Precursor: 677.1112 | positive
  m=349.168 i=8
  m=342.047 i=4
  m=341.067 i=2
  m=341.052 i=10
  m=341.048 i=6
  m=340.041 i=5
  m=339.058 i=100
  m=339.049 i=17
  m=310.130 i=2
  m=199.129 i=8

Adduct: [2M+H]+
Neutral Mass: 338.0507
Formula: C13H14N4O3S2
Instrument: Bruker timsTOF Pro 2
Collision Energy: 20 eV
Ccs: 249.9
